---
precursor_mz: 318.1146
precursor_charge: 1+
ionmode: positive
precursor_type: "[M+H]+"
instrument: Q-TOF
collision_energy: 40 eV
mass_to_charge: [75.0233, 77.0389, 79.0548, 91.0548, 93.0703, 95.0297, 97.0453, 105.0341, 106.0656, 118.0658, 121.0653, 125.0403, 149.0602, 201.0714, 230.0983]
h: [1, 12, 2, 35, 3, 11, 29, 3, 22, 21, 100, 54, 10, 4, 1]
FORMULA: C17H16FNO4
SMILES: COC(=O)C(NC(=O)COc1ccccc1F)c1ccccc1
NAME: methyl 2-[2-(2-fluorophenoxy)acetamido]-2-phenylacetate
